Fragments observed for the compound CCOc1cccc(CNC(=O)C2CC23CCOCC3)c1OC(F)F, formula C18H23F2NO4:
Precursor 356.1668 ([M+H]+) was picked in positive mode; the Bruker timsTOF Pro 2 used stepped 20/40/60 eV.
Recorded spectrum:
77.0389:238[C6H5+] 91.0546:204[C7H7+] 93.0702:226[C7H9+] 123.0446:195[C7H7O2+] 139.0756:88[C8H11O2+] 151.0759:215 153.0350:181[C8H6FO2+] 178.0869:999
CCS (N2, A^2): 178.4
